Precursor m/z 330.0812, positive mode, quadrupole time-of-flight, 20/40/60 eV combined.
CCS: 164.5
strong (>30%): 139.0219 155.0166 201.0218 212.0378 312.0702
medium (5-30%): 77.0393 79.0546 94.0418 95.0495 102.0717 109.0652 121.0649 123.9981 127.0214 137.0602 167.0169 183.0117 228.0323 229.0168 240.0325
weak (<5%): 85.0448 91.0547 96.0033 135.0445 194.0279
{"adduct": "[M+H]+", "candidate_formulas": "C19H17Cl2N (+0.4 ppm), C14H16FNO5S (+1.8 ppm), C10H10ClF2N9 (+7.1 ppm), C11H20FNO5S2 (-8.4 ppm); 74 CHNOPSFCl formulas within 10 ppm", "formula": "C14H16FNO5S", "fragments": "312.0702 C14H15FNO4S+, 229.0168 C9H9O5S+, 212.0378 C9H10NO3S+, 201.0218 C8H9O4S+, 155.0166 C7H7O2S+", "groups": "carboxylic acid; methoxy; sulfonamide; benzene ring", "smiles": "C1C=C(F)CN(S(=O)(=O)c2ccc(OC)cc2CC(=O)O)C1", "name": "2-{2-[(5-fluoro-1,2,3,6-tetrahydropyridin-1-yl)sulfonyl]-5-methoxyphenyl}acetic acid"}
